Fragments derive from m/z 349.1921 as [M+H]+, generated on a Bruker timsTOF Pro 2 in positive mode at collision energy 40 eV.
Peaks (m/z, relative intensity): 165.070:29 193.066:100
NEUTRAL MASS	348.1838
PRECURSOR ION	C22H25N2O2+
FORMULA	C22H24N2O2
RDBE	12
NAME	N-{[1-(9H-fluorene-2-carbonyl)piperidin-4-yl]methyl}acetamide
SMILES	C1CN(C(=O)c2ccc3c(c2)Cc2ccccc2-3)CCC1CNC(C)=O
